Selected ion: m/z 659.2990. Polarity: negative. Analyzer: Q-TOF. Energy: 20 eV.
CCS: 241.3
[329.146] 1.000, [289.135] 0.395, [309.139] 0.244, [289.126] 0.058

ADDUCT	[2M-H]-
FORMULA	C12H17F3N8
PRECURSOR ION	C24H33F6N16-
FRAGMENTS	329.146 C12H16F3N8-
RDBE	7
